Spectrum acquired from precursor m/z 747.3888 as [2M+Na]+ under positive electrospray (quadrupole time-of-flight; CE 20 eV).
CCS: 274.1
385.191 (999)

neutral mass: 362.2006
formula: C20H27FN2O3
